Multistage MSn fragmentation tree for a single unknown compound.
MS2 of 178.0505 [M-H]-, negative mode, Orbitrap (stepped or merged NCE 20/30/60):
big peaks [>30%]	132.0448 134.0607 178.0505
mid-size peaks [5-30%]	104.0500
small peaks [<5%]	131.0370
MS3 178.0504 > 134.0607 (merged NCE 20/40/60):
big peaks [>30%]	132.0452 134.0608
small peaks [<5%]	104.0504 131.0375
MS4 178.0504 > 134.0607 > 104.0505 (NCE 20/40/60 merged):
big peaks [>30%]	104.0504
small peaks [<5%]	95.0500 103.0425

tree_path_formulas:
C9H8NO3- -(CO2)-> C8H8NO- -(CH2O)-> C7H6N-
{"formula": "C9H9NO3", "smiles": "O=C(O)c1cc2c([nH]c1=O)CCC2"}
